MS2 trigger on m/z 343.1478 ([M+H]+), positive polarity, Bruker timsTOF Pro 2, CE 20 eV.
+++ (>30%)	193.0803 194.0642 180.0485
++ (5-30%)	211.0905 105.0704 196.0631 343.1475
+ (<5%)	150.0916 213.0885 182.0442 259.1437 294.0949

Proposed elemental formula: C19H22N2O2S
Translate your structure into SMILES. CC(C(=O)NC1CCC(=O)N(C)C1c1cccs1)c1ccccc1
